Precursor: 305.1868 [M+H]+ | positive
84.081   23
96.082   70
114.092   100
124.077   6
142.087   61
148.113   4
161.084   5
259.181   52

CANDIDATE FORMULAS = C17H24N2O3 (+2.7 ppm), C12H25ClN6O (+5.5 ppm), C17H24F4 (-6.2 ppm), C12H22F2N6O (-9.2 ppm); 16 CHNOPSFCl formulas within 10 ppm
FORMULA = C17H24N2O3
FRAGMENTS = 142.087 C7H12NO2+, 114.092 C6H12NO+, 96.082 C6H10N+
SMILES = CC1(C(=O)O)CCCN1CC(=O)Nc1c(C)cc(C)cc1C
INSTRUMENT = Bruker timsTOF Pro 2
COLLISION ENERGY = 40 eV
CCS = 173.3
